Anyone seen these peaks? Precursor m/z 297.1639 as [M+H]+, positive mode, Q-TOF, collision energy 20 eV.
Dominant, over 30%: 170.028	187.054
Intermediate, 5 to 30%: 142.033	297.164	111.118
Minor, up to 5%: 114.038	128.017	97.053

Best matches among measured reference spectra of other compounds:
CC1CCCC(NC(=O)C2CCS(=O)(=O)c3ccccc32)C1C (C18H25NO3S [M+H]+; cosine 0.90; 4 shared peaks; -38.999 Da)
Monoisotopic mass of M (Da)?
296.1558
Formula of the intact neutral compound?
C15H24N2O2S
Write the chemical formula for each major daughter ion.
170.028 C7H8NO2S+, 142.033 C6H8NOS+, 128.017 C5H6NOS+, 114.038 C5H8NS+, 111.118 C8H15+
Neutral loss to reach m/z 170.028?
C8H17N
What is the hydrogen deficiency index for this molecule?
5
Translate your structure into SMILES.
S(CC(=O)NC1CCCCCCC1)Cc1cc(C)no1
